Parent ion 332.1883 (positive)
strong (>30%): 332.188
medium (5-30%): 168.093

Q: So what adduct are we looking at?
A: [M+H]+
Q: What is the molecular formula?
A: C17H22FN5O
Q: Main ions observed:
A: 168.093 C8H11FN3+
Q: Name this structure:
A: 4-{[4-(5-fluoro-2,6-dimethylpyrimidin-4-yl)piperazin-1-yl]methyl}-1-methyl-1,2-dihydropyridin-2-one
Q: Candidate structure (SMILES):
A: Cc1nc(C)c(F)c(N2CCN(Cc3ccn(C)c(=O)c3)CC2)n1
Q: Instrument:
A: Orbitrap ID-X
Q: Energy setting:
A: NCE 20%
